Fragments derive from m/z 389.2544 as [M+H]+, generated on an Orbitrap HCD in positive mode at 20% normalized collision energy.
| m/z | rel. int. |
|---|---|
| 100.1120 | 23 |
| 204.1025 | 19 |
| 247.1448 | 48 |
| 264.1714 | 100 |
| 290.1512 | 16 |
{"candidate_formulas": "C21H40O2S2 (+0.4 ppm), C18H36ClF3N2O (+0.8 ppm), C21H32N4O3 (-0.8 ppm), C14H32N10OS (-2.6 ppm), C18H33FN4O4 (-3.8 ppm); 17 CHNOPSFCl formulas within 5 ppm", "formula": "C21H32N4O3", "smiles": "CC(C)(C)C(=O)Nc1ccc(C(=O)NCCNC(=O)NC2CCCCC2)cc1"}
